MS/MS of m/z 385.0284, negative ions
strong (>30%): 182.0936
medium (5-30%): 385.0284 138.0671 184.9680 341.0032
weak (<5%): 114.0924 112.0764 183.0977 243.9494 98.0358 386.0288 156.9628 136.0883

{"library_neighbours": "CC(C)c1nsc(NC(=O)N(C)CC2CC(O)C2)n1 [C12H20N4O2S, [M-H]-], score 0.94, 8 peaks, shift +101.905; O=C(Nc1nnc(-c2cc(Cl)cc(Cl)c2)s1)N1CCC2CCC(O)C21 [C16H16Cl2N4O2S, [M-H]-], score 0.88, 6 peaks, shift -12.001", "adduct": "[M-H]-", "neutral_mass": "386.0371", "formula": "C15H16Cl2N4O2S", "fragments": "341.0032 C13H11Cl2N4OS-, 114.0924 C6H12NO-, 112.0764 C6H10NO-", "smiles": "CN(CC1CC(O)C1)C(=O)Nc1nnc(-c2cc(Cl)cc(Cl)c2)s1", "name": "1-[5-(3,5-dichlorophenyl)-1,3,4-thiadiazol-2-yl]-3-methyl-3-{[(1s,3s)-3-hydroxycyclobutyl]methyl}urea", "instrument": "Bruker timsTOF Pro 2", "collision_energy": "40 eV", "ccs": "193.2"}
